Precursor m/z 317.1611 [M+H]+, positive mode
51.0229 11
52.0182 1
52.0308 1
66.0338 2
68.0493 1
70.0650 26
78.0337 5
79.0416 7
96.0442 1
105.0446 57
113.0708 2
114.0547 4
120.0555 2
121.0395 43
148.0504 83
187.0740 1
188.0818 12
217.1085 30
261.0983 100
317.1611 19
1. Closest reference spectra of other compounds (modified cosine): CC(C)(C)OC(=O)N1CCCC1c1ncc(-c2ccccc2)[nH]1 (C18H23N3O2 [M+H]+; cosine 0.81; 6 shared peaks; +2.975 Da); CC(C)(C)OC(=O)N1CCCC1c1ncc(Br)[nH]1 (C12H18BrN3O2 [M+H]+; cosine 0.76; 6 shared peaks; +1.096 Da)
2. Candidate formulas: C16H20N4O3 (+0.9 ppm), C12H25FO8 (+1.5 ppm), C14H25N2O4P (-4.3 ppm), C15H25ClN2O3 (-4.9 ppm); 18 CHNOPSFCl formulas within 5 ppm
3. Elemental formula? C16H20N4O3
4. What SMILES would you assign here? CC(C)(C)OC(=O)N1CCCC1c1nc(-c2ccncc2)no1
5. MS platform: Orbitrap ID-X, MSn scans merged into one pseudo-MS2
6. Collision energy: stepped or merged NCE 20/30/40/60
